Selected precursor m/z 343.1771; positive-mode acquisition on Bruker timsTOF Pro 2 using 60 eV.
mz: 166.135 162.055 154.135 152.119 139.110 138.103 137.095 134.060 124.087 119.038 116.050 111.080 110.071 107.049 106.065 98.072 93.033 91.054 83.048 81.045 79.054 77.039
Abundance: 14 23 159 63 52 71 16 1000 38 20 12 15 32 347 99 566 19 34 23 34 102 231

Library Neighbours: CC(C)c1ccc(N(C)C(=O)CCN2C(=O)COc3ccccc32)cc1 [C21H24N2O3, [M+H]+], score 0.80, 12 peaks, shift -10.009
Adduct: [M+H]+
Formula: C18H22N4O3
Fragments: 134.060 C8H8NO+; 107.049 C7H7O+; 98.072 C4H8N3+
Name: N-(3-tert-butyl-1-methyl-1H-pyrazol-5-yl)-2-(3-oxo-3,4-dihydro-2H-1,4-benzoxazin-4-yl)acetamide
Smiles: Cn1nc(C(C)(C)C)cc1NC(=O)CN1C(=O)COc2ccccc21
